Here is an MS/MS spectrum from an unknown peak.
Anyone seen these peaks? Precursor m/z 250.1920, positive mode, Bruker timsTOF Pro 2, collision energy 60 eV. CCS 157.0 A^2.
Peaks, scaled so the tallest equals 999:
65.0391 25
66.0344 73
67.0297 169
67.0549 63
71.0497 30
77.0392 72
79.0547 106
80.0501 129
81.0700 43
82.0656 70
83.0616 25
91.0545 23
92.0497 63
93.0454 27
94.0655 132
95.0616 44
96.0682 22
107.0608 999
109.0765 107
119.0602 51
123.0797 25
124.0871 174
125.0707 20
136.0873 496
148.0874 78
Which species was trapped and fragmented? [M+H]+
What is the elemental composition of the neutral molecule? C14H23N3O
Which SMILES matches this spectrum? Cc1cc(C)nc(NCCCC2CCCCO2)n1
